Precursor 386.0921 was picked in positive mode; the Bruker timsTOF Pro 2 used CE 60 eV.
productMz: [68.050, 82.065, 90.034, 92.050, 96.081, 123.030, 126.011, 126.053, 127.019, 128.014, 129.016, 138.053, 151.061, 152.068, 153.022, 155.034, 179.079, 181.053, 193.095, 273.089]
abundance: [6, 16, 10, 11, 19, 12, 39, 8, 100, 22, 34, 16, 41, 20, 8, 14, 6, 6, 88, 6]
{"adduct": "[M+H]+", "neutral_mass": "385.0839", "candidate_formulas": "C17H21ClFN3S2 (-0.3 ppm), C14H19ClF3N3O2S (+2.5 ppm), C19H19ClF3NS (-7.9 ppm); 156 CHNOPSFCl formulas within 10 ppm", "formula": "C14H19ClF3N3O2S", "smiles": "CS(=O)(=O)N(CC(F)(F)F)C1CCN(Cc2ncccc2Cl)CC1", "name": "N-{1-[(3-chloropyridin-2-yl)methyl]piperidin-4-yl}-N-(2,2,2-trifluoroethyl)methanesulfonamide"}
